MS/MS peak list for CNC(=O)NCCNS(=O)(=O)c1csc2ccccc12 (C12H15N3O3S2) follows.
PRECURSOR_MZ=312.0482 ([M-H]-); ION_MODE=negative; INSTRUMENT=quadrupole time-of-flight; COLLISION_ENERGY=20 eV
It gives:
- faint [0-5%]: 191.0653,281.0069,312.0485
- moderate [5-30%]: 135.0274,198.9898
- intense [30-100%]: 255.0270
Collision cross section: 168.1
